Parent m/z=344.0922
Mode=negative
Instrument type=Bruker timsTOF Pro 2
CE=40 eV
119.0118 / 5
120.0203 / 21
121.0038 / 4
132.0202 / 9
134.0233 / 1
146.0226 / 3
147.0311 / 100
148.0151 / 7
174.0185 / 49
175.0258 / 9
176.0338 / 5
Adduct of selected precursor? [M-H]-. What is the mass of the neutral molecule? 345.0993. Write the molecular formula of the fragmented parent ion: C16H15ClN5O2-. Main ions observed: 175.0258 C7H3N4O2-; 147.0311 C6H3N4O-; 132.0202 C6H2N3O-; 120.0203 C5H2N3O-. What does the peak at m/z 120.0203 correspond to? C5H2N3O-. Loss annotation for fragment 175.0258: C9H12ClN. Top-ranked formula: C16H16ClN5O2. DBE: 11. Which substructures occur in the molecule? amide; benzene ring; pyrazole; pyrimidine; aryl chloride. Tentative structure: CC(c1ccccc1Cl)N(C)C(=O)Cn1[nH]cc2c(=O)ncnc1-2.
